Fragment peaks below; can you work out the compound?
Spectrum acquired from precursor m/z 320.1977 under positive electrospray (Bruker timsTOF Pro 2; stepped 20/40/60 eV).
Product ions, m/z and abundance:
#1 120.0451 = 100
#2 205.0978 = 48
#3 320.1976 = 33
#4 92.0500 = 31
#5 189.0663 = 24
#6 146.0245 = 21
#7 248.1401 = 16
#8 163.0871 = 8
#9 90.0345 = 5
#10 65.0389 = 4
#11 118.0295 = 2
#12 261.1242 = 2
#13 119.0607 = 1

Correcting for [M+H]+, the parent compound comes out at 320.1977 - 1.0073 = 319.1904 Da.
There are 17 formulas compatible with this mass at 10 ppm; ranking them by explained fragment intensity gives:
C17H25N3O3 +2.6 ppm, 100%
C22H25NO -10.0 ppm, 54%
C11H26N7O2P +5.8 ppm, 48%
m/z 205.0978 is explained by C17H25N3O3 as C11H13N2O2+; no subformula of C22H25NO matches it.
Fragment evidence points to C17H25N3O3; deviation +2.6 ppm, 7 rings plus double bonds.
Working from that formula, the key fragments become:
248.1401 C13H18N3O2+, loss of C4H8O
205.0978 C11H13N2O2+, loss of C6H13NO
189.0663 C10H9N2O2+, loss of C7H17NO
163.0871 C9H11N2O+, loss of C8H15NO2
146.0245 C8H4NO2+, loss of C9H22N2O
120.0451 C7H6NO+, loss of C10H20N2O2
92.0500 C6H6N+, loss of C11H20N2O3
90.0345 C6H4N+, loss of C11H22N2O3
65.0389 C5H5+, loss of C12H21N3O3
Likely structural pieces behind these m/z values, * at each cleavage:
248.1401 *CCN(*)C(=O)c1ccc(NC(=O)NC(C)C)cc1
205.0978 *C(=O)c1ccc(NC(=O)NC(C)C)cc1
146.0245 *C(=O)Nc1ccc(C(*)=O)cc1
92.0500 *Nc1ccc(*)cc1
Structure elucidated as CC(C)NC(=O)Nc1ccc(C(=O)N2CCOCC2(C)C)cc1; its formula is C17H25N3O3.
